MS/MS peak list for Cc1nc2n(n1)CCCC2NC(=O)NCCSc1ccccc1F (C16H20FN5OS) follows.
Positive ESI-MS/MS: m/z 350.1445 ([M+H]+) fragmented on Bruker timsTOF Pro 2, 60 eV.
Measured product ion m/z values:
high: [136.0877]
mid: [68.0498 [C4H6N+] 69.0449 [C3H5N2+] 127.0022 [C6H4FS+]]
low: [83.0292 155.0332 [C8H8FS+]]
